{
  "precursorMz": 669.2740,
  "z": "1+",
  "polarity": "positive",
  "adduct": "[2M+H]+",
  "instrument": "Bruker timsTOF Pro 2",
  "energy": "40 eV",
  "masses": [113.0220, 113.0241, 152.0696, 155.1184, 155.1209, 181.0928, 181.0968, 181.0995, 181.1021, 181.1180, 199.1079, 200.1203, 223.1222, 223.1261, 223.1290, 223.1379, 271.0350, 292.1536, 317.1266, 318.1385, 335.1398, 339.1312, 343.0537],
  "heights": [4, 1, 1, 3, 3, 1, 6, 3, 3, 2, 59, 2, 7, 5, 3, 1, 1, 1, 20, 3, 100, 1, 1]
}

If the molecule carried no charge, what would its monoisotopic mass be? 334.1329. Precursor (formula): C34H39F2N4O8+. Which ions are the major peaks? 335.1398 C17H20FN2O4+, 223.1222 C15H15N2+, 199.1079 C9H15N2O3+. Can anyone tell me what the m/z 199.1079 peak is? C9H15N2O3+. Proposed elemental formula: C17H19FN2O4. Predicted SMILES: O=C(Cc1ccccc1F)N1CCN(C(=O)C2(C(=O)O)CC2)CC1. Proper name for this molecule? 1-{4-[2-(2-fluorophenyl)acetyl]piperazine-1-carbonyl}cyclopropane-1-carboxylic acid.
